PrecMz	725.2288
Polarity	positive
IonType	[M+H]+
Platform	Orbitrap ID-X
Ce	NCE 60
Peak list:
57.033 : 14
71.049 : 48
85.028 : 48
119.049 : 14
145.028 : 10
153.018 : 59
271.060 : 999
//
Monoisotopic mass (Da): 724.2215. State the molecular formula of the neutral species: C33H40O18. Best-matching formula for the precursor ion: C33H41O18+. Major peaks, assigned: 271.060 C15H11O5+, 153.018 C7H5O4+, 85.028 C4H5O2+, 71.049 C4H7O+. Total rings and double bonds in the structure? 14. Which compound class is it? Phenylpropanoids and polyketides > Flavonoids > Flavonoid glycosides. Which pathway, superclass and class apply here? Shikimates and Phenylpropanoids > Flavonoids > Flavones. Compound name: Ligustroflavone. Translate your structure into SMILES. CC1OC(OCC2OC(Oc3cc(O)c4c(=O)cc(-c5ccc(O)cc5)oc4c3)C(OC3OC(C)C(O)C(O)C3O)C(O)C2O)C(O)C(O)C1O. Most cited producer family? Oleaceae.
